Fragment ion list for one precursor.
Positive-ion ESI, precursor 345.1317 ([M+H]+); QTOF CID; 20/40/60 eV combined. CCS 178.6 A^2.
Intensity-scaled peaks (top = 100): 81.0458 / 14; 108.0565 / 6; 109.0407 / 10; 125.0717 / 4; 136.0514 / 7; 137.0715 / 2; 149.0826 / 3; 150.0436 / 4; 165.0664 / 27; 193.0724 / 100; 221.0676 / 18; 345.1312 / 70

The [M+H]+ assignment implies a neutral mass of 345.1317 - 1.0073 = 344.1244 Da.
A 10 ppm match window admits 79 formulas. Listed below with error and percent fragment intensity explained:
C12H17FN6O5 -0.1 ppm, 100%
C13H21N4O5P -1.5 ppm, 100%
C15H16N6O4 +3.3 ppm, 100%
Candidate C15H16N6O4 preferred (+3.3 ppm, RDBE 11); candidates such as C12H17FN6O5 achieve the same coverage only with more heteroatom kinds.
Given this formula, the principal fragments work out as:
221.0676 C9H9N4O3+, loss of C6H8N2O
193.0724 C8H9N4O2+, loss of C7H8N2O2
165.0664 C8H9N2O2+, loss of C7H8N4O2
109.0407 C5H5N2O+, loss of C10H12N4O3
81.0458 C4H5N2+, loss of C11H12N4O4
Record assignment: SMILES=COc1cccc(NC(=O)Cn2cnc3c2c(=O)n(C)c(=O)n3C)n1; formula=C15H16N6O4
